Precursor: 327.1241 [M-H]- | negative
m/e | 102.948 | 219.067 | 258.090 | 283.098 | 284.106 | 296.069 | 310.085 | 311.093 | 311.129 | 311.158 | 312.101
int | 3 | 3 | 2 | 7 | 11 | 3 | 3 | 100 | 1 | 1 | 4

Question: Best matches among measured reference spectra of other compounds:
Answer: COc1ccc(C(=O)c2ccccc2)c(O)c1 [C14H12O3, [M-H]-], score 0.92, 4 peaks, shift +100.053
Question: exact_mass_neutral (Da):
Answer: 328.1324
Question: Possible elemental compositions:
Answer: C10H22FN4O5P (+0.6 ppm), C20H16N4O (-3.2 ppm), C12H18ClFN8 (-4.0 ppm), C14H20F4O4 (+4.9 ppm), C14H29ClO2S2 (+5.0 ppm); 26 CHNOPSFCl formulas within 5 ppm
Question: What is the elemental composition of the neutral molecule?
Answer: C20H16N4O
Question: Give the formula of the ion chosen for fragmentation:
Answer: C20H15N4O-
Question: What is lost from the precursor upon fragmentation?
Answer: CH3 (a methyl radical) to 312.101
Question: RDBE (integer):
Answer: 15
Question: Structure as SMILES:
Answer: COc1cccc(Nc2cc(C)c(C#N)c3nc4ccccc4n23)c1
Question: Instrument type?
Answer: Orbitrap ID-X
Question: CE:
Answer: NCE 60
